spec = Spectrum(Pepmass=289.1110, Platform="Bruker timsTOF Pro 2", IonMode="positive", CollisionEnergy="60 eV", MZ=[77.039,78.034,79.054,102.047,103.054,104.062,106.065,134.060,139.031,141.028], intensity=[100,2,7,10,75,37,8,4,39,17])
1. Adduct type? [M+H]+
2. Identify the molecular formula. C16H17ClN2O
3. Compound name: 3-({[(3-chloro-4-methylphenyl)methyl]amino}methyl)benzamide
4. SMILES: Cc1ccc(CNCc2cccc(C(N)=O)c2)cc1Cl
